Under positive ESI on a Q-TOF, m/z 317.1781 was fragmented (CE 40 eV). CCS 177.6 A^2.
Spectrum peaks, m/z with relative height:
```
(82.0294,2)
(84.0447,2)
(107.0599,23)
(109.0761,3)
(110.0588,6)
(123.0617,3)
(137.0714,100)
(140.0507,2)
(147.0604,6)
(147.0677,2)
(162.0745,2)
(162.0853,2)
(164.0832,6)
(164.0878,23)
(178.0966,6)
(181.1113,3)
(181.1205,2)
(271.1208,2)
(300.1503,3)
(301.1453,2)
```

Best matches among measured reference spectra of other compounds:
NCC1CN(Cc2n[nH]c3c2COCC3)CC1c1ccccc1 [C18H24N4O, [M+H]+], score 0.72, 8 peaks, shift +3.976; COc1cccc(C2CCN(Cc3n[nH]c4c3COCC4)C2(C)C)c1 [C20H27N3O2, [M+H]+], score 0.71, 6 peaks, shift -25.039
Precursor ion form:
[M+H]+
Monoisotopic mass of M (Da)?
316.1699
Neutral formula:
C17H21FN4O
Interpreted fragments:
178.0966 C9H12N3O+, 164.0878 C10H11FN+, 164.0832 C8H10N3O+, 147.0604 C10H8F+, 137.0714 C7H9N2O+, 109.0761 C6H9N2+, 107.0599 C6H7N2+
Proposed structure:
NC1CN(Cc2n[nH]c3c2COCC3)CC1c1cccc(F)c1
What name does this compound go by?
rac-(3R,4S)-4-(3-fluorophenyl)-1-({1H,4H,6H,7H-pyrano[4,3-c]pyrazol-3-yl}methyl)pyrrolidin-3-amine
